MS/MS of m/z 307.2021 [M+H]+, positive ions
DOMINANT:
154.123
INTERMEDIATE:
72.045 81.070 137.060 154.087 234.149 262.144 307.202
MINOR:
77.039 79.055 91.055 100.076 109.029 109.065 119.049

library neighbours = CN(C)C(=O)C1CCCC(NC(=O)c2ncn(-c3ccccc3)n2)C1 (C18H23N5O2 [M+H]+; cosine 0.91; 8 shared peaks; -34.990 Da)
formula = C17H26N2O3
precursor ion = C17H27N2O3+
fragments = 262.144 C15H20NO3+; 234.149 C14H20NO2+; 154.123 C9H16NO+; 154.087 C8H12NO2+; 137.060 C8H9O2+; 109.065 C7H9O+; 81.070 C6H9+; 72.045 C3H6NO+
smiles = CC(C)c1ccoc1C(=O)NC1CCCC(C(=O)N(C)C)C1
instrument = Bruker timsTOF Pro 2
collision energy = stepped 20/40/60 eV
ccs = 177.3
